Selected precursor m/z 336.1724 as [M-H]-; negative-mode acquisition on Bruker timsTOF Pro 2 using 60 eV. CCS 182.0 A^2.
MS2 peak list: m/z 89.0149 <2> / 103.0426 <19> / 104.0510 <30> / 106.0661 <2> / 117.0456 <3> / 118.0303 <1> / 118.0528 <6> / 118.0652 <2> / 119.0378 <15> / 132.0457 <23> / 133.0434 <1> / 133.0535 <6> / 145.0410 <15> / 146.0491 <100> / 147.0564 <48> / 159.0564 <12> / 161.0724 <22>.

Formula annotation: C20H23N3O2
2D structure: CC(C)C(NC(=O)Cn1c(C)cc(C)c(C#N)c1=O)c1ccccc1
